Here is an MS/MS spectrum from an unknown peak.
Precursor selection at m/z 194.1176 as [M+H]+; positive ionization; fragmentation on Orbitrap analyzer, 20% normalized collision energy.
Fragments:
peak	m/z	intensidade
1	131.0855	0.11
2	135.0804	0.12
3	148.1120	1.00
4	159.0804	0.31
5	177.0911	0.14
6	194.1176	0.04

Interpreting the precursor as [M+H]+ gives M = 194.1176 - 1.0073, i.e. 193.1103 Da.
Formula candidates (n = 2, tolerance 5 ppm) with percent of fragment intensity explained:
C11H15NO2 +0.2 ppm, 82%
C6H16ClN5 +4.7 ppm, 0%
C11H15NO2 explains m/z 148.1120 as C10H14N+, a fragment for which C6H16ClN5 has no subformula.
C11H15NO2 was retained as the molecular formula: +0.2 ppm, RDBE 5, best fragment agreement.
Identify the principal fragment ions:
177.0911 C11H13O2+, loss of ammonia (H3N)
159.0804 C11H11O+, loss of H5NO
148.1120 C10H14N+, loss of formic acid (or H2O + CO) (CH2O2)
135.0804 C9H11O+, loss of C2H5NO
131.0855 C10H11+, loss of CH5NO2
Explained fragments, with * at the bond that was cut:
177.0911 *C(Cc1ccc(C)c(C)c1)C(=O)O
159.0804 *C(=O)C(*)Cc1ccc(C)c(C)c1
148.1120 *C(N)Cc1ccc(C)c(C)c1
131.0855 *C(*)Cc1ccc(C)c(C)c1
Name: 2-amino-3-(3,4-dimethylphenyl)propanoic acid; Formula: C11H15NO2; SMILES: Cc1ccc(CC(N)C(=O)O)cc1C
